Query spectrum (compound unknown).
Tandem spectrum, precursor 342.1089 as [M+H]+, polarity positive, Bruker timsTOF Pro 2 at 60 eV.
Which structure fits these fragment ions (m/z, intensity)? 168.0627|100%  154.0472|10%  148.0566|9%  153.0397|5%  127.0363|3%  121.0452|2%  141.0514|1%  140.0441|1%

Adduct [M+H]+ -> M = 342.1089 - 1.0073 = 341.1016 Da
81 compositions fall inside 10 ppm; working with C15H17F2N3O2S (+2.0 ppm; RDBE 8).
Assign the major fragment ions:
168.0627 C9H8F2N+, loss of C6H10N2O2S
154.0472 C8H6F2N+, loss of C7H12N2O2S
Substructures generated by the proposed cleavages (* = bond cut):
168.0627 *N1CCCc2cc(F)cc(F)c21
Match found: C15H17F2N3O2S / C(C)(C)n1cnc(S(=O)(=O)N2CCCc3cc(F)cc(F)c32)c1
